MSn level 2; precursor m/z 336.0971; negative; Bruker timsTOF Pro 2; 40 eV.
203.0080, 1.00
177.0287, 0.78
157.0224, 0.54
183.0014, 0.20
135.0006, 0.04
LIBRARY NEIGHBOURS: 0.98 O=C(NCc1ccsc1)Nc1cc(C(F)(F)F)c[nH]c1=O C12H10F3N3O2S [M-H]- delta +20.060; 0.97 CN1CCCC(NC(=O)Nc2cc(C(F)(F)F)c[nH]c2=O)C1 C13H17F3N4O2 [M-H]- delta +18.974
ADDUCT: [M-H]-
FORMULA: C16H14F3N3O2
FRAGMENTS: 203.0080 C7H2F3N2O2-; 183.0014 C7HF2N2O2-; 177.0287 C6H4F3N2O-; 157.0224 C6H3F2N2O-
SMILES: O=C(NCC1Cc2ccccc21)Nc1cc(C(F)(F)F)c[nH]c1=O
